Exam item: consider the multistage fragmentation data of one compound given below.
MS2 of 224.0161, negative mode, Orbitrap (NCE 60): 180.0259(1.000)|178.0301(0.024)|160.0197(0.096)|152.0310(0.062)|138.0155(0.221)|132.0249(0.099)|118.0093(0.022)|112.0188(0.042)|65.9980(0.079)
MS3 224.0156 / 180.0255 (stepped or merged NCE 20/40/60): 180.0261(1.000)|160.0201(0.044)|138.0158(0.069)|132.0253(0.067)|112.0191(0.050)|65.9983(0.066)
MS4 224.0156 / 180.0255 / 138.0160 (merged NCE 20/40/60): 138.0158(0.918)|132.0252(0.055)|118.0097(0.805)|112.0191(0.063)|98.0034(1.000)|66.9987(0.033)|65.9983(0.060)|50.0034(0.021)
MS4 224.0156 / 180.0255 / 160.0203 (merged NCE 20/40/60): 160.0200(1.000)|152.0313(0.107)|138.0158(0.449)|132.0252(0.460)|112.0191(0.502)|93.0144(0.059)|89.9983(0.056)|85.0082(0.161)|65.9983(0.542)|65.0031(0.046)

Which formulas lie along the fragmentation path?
C10H4F2NO3-, minus CO2 gives C9H4F2NO-, minus C2H2O gives C7H2F2N-
C10H4F2NO3-, minus CO2 gives C9H4F2NO-, minus FH gives C9H3FNO-
Adduct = [M-H]-
Formula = C10H5F2NO3
Smiles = O=C(O)c1c[nH]c2cc(F)c(F)cc2c1=O
